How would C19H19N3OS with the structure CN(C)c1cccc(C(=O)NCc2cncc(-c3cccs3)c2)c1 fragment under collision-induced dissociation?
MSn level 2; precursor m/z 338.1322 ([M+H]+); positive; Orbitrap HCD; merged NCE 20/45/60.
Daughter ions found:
338.132:100 [C19H20N3OS+] 174.037:10 [C10H8NS+] 173.030:2 [C10H7NS+] 164.095:6 [C9H12N2O+] 163.087:4 [C9H11N2O+] 148.076:47 [C9H10NO+] 147.026:2 138.091:14 122.096:4 [C8H12N+] 120.081:32 [C8H10N+] 107.073:4 [C7H9N+] 106.065:2 [C7H8N+] 105.057:2 [C7H7N+] 79.054:4 [C6H7+] 42.034:3 [C2H4N+].
